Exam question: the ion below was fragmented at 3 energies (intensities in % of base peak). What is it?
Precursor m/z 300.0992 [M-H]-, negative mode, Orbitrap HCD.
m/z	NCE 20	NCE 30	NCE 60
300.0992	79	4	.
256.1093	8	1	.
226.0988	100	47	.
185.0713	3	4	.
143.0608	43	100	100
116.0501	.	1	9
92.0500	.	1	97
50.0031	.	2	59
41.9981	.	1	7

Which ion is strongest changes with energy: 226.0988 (C13H12N3O-) at the low end, 143.0608 (C9H7N2-) at the high end.
{"formula": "C15H15N3O4", "smiles": "O=C(NC1(C(=O)O)CCOC1)c1ccn(-c2ccccc2)n1"}
